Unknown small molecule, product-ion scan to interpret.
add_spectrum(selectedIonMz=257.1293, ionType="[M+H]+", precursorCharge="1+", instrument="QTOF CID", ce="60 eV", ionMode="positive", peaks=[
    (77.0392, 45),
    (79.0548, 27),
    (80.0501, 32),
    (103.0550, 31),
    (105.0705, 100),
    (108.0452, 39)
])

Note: [M+H]+ assumed; M = 257.1293 - 1.0073 = 256.1220 Da.
Formula: C15H16N2O2, +3.3 ppm, RDBE 9 (one of 19 candidates at 10 ppm).
The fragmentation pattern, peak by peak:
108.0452 C6H6NO+, loss of C9H11NO
105.0705 C8H9+, loss of C7H8N2O2
103.0550 C8H7+, loss of C7H10N2O2
80.0501 C5H6N+, loss of C10H11NO2
79.0548 C6H7+, loss of C9H10N2O2
77.0392 C6H5+, loss of C9H12N2O2; phenyl
Assigned: N-[(3-hydroxypyridin-2-yl)methyl]-2-(3-methylphenyl)acetamide / C15H16N2O2 / c1ccc(O)c(CNC(=O)Cc2cccc(C)c2)n1
